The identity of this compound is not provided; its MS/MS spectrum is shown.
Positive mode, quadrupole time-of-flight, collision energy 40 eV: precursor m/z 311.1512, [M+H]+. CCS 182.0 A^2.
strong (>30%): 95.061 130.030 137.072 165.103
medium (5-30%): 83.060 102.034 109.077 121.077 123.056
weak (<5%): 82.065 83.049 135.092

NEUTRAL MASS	310.1430
PRECURSOR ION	C17H19N4O2+
FRAGMENTS	165.103 C9H13N2O+; 137.072 C7H9N2O+; 130.030 C8H4NO+; 102.034 C7H4N+; 95.061 C5H7N2+
FORMULA	C17H18N4O2
RDBE	11
GROUPS	amide; nitrile; benzene ring; pyrazole
SMILES	C1CCOC(c2cnn(C)c2)C1NC(=O)c1ccc(C#N)cc1
